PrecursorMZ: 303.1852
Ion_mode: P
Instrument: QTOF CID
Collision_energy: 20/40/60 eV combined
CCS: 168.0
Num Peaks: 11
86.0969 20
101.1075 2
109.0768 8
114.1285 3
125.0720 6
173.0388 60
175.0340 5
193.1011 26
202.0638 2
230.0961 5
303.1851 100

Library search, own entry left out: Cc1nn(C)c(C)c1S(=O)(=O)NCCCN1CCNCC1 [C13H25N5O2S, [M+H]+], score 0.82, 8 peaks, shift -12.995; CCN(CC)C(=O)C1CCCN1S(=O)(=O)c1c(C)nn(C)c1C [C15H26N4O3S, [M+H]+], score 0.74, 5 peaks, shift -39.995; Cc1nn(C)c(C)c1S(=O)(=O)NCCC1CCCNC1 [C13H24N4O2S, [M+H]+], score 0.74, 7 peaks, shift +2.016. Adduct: [M+H]+. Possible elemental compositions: C13H26N4O2S (+0.9 ppm), C11H25F3N4S (+9.0 ppm), C9H22N10S (+9.8 ppm); 15 CHNOPSFCl formulas within 10 ppm. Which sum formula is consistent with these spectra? C13H26N4O2S. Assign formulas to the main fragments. 230.0961 C9H16N3O2S+; 193.1011 C7H17N2O2S+; 173.0388 C6H9N2O2S+; 114.1285 C7H16N+; 109.0768 C6H9N2+; 86.0969 C5H12N+. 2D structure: CCN(CC)CCCNS(=O)(=O)c1c(C)nn(C)c1C.
